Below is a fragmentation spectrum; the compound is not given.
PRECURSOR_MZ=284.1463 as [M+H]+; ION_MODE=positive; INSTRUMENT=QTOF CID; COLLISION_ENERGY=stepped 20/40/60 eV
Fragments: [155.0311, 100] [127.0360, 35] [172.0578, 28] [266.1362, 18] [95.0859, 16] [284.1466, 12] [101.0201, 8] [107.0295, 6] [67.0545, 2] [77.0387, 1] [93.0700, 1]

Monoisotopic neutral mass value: 283.1384
Neutral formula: C15H19F2NO2
Ring/double-bond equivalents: 6
Which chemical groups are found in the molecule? amide; alcohol; benzene ring; aryl fluoride
Top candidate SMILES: Cc1cc(C(=O)NC2CCCC2(C)CO)c(F)cc1F
